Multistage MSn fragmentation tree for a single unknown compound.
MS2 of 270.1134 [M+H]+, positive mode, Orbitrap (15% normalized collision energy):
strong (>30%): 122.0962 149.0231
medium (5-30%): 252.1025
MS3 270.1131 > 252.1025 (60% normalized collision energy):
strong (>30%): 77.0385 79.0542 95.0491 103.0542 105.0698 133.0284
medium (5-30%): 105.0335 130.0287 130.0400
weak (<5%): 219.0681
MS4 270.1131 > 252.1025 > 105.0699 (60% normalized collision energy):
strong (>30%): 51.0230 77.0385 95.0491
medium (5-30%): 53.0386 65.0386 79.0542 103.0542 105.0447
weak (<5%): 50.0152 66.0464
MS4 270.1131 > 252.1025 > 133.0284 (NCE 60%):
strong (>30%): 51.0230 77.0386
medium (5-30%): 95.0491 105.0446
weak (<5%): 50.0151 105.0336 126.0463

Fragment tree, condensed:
C16H16NO3+ -(H2O)-> C16H14NO2+ -(C8H5NO2)-> C8H9+
C16H16NO3+ -(H2O)-> C16H14NO2+ -(C8H9N)-> C8H5O2+
Formula: C16H15NO3
Class: Anilides
Name: Ftaxilide
Smiles: Cc1cccc(C)c1NC(=O)c1ccccc1C(=O)O
